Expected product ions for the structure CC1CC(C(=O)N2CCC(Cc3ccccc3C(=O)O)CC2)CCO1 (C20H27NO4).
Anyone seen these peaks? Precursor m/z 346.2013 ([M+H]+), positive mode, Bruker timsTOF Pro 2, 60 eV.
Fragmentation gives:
(115.054; 35)
(128.063; 37)
(129.070; 100)
(135.044; 68)
(142.077; 45)
(155.085; 39)
(157.065; 36)
(167.086; 35)
